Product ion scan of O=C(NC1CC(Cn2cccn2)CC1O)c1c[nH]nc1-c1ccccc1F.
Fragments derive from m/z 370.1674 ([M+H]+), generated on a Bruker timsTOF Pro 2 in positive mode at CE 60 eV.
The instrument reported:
77.0393 11
79.0548 13
96.0814 7
107.0298 4
114.0344 3
114.0921 11
122.0403 3
133.0460 14
134.0415 24
146.0416 3
162.0358 45
189.0469 100
